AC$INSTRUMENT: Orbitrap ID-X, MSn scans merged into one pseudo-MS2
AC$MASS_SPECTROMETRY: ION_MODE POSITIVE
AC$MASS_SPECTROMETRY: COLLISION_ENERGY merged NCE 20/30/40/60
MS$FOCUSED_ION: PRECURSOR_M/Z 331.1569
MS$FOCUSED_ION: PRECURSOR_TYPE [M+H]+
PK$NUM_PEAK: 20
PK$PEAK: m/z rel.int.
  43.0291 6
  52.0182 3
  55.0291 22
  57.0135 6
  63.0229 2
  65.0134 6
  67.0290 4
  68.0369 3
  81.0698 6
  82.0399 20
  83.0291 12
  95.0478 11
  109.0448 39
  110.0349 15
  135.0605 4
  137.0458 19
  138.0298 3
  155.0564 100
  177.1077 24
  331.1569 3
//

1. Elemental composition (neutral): C17H19FN4O2
2. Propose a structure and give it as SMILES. O=C(NO)c1cnc(NC2(c3cccc(F)c3)CCCCC2)nc1
